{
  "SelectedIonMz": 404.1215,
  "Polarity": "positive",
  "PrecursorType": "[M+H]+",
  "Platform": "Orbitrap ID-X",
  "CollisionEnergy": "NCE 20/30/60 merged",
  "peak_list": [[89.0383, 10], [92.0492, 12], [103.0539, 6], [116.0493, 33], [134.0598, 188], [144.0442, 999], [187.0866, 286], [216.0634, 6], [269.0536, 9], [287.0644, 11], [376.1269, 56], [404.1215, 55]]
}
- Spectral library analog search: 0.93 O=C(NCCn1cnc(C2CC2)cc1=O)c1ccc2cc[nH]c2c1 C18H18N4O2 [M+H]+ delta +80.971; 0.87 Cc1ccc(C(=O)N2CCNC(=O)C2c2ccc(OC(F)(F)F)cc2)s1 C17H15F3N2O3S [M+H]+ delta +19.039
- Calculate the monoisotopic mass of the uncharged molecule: 403.1144
- Elemental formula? C20H16F3N3O3
- Precursor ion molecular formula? C20H17F3N3O3+
- Give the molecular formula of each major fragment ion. 376.1269 C19H17F3N3O2+; 187.0866 C11H11N2O+; 144.0442 C9H6NO+; 134.0598 C8H8NO+; 116.0493 C8H6N+
- Neutral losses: CO (carbon monoxide) to 376.1269
- Tentative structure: O=C1NCCN(C(=O)c2ccc3cc[nH]c3c2)C1c1ccc(OC(F)(F)F)cc1
